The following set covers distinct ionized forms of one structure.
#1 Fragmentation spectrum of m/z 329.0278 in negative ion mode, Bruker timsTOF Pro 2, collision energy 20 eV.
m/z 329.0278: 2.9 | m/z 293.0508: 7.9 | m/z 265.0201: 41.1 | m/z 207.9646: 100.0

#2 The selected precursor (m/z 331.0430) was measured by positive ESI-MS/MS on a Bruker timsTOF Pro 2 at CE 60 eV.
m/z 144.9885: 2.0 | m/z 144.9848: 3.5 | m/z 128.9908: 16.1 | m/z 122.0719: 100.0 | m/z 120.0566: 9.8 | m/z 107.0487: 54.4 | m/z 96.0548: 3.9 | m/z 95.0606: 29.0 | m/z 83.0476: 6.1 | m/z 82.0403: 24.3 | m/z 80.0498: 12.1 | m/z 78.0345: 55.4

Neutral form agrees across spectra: 330.0351 from 329.0278 as [M-H]-, 330.0357 from 331.0430 as [M+H]+.
What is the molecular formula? C12H12ClFN4O2S
Main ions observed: from the [M+H]+ precursor, 128.9908 C6H3ClF+; 96.0548 C4H6N3+; 82.0403 C3H4N3+
Q: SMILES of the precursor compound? [nH]1cnnc1C1(NS(=O)(=O)c2ccc(F)cc2Cl)CCC1
Known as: 2-chloro-4-fluoro-N-[1-(4H-1,2,4-triazol-3-yl)cyclobutyl]benzene-1-sulfonamide
